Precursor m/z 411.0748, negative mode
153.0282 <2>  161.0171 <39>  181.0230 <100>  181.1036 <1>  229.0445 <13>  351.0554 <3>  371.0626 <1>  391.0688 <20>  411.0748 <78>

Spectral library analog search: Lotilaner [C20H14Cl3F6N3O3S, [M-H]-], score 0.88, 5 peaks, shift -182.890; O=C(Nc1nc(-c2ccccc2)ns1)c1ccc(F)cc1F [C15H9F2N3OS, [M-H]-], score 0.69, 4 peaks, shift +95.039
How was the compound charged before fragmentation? [M-H]-
Q: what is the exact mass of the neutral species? 412.0817
Give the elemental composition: C17H15F3N4O3S
Can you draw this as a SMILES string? C(F)(F)(F)CNC(=O)CNC(=O)c1sc2nc(-c3ccco3)nc(C)c2c1C
Instrument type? Bruker timsTOF Pro 2
Which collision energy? 20 eV
CCS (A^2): 197.0
